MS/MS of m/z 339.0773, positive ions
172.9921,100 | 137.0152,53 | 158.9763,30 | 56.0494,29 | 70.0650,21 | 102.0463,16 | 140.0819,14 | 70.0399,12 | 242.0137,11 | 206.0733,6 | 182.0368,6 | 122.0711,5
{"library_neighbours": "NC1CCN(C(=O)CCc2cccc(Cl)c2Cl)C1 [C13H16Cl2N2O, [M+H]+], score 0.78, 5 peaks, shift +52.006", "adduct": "[M+H]+", "neutral_mass": "338.0701", "formula": "C15H16Cl2N4O", "fragments": "242.0137 C11H10Cl2NO+; 172.9921 C8H7Cl2+; 158.9763 C7H5Cl2+; 137.0152 C8H6Cl+; 102.0463 C8H6+; 70.0650 C4H8N+; 70.0399 C2H4N3+; 56.0494 C3H6N+", "smiles": "O=C(CCc1c(Cl)cccc1Cl)N1CC(Cn2ccnn2)C1", "instrument": "Orbitrap ID-X", "collision_energy": "NCE 60"}
